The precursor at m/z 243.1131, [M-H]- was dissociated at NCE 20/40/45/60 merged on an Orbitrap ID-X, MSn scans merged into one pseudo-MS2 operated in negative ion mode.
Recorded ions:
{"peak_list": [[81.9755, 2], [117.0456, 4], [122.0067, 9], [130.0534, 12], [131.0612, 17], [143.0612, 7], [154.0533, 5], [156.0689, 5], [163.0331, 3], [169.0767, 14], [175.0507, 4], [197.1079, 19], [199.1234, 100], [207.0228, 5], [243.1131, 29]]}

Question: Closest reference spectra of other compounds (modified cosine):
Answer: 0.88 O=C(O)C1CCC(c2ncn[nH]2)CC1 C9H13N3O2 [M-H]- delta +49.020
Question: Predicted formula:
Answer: C14H16N2O2
Question: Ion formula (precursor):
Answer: C14H15N2O2-
Question: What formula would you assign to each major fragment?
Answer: 199.1234 C13H15N2-, 197.1079 C13H13N2-, 169.0767 C11H9N2-, 131.0612 C8H7N2-, 130.0534 C8H6N2-
Question: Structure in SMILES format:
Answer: O=C(O)C1CCCCC1c1nc2ccccc2[nH]1
